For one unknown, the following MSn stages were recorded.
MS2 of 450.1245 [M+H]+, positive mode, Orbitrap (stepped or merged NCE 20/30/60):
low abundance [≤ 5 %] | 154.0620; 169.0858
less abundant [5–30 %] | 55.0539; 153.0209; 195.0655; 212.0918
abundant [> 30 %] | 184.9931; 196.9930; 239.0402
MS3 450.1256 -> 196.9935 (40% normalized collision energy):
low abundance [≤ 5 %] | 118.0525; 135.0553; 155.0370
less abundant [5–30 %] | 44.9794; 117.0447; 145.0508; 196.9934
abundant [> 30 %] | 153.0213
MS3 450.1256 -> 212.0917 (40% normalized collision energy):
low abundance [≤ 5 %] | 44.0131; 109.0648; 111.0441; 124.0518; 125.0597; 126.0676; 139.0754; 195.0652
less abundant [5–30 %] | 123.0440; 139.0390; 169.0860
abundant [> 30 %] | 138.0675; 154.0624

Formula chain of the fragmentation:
C21H25ClN3O4S+ -(C13H19NO4)-> C8H6ClN2S+
C21H25ClN3O4S+ -(C11H11ClN2S)-> C10H14NO4+
{"formula": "C21H24ClN3O4S", "smiles": "COc1cc(C(=O)NC(=S)Nc2cccc(Cl)c2N2CCCC2)cc(OC)c1OC"}
